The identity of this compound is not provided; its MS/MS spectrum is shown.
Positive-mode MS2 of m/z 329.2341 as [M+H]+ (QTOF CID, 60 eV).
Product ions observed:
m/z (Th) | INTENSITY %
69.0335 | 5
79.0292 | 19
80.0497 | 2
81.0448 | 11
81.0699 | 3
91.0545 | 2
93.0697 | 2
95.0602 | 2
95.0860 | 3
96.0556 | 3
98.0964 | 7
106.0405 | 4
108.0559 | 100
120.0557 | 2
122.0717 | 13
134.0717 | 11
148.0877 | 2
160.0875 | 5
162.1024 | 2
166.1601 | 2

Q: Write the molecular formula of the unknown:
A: C19H28N4O
Q: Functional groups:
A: amide, aniline nitrogen, piperidine, pyrimidine
Q: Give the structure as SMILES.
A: O=C(C1CC1)N1CCCCCC1C1CCN(c2ncccn2)CC1
